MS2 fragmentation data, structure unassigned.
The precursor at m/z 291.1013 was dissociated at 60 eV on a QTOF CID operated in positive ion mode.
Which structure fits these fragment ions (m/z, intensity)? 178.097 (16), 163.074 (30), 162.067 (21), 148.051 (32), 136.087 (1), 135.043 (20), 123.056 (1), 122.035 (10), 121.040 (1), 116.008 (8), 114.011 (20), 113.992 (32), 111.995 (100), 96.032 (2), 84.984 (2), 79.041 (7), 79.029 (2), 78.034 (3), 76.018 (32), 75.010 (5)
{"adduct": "[M+H]+", "formula": "C14H15ClN4O", "smiles": "CC(C)(C)c1ccc(NC(=O)c2cc(Cl)ccn2)nn1"}
